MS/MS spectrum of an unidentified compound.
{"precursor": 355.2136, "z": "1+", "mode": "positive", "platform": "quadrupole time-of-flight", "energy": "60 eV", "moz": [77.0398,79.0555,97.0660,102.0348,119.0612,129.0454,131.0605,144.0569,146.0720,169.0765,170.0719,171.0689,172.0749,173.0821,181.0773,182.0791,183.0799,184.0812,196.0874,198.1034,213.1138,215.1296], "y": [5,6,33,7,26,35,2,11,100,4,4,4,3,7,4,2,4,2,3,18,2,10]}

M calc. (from [M+H]+): 355.2136 - 1.0073 = 354.2063 Da
My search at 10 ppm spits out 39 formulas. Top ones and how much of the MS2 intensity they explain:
C20H26N4O2 +2.1 ppm, 99%
C13H23FN10O +6.5 ppm, 88%
C16H22N10 +9.7 ppm, 88%
Anyone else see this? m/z 97.0660 fits C6H9O+ from C20H26N4O2 but nothing from C16H22N10.
Preferred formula C20H26N4O2 -- +2.1 ppm, RDBE 10, strongest fragment support.
The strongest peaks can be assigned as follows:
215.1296 C12H15N4+, loss of C8H12O2
198.1034 C12H12N3+, loss of C8H15NO2
173.0821 C9H9N4+, loss of C11H18O2
146.0720 C8H8N3+, loss of C12H19NO2
144.0569 C8H6N3+, loss of C12H21NO2
129.0454 C8H5N2+, loss of C12H22N2O2
97.0660 C6H9O+, loss of C14H18N4O
Structural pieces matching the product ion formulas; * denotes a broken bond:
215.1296 *Nc1nc2ccccc2nc1N1CCCC1
198.1034 *c1nc2ccccc2nc1N1CCCC1
146.0720 *Nc1nc2ccccc2nc1*
144.0569 *Nc1nc2ccccc2nc1*
The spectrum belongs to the C20H26N4O2 compound O=C(CCC1CCCOC1)Nc1nc2ccccc2nc1N1CCCC1.
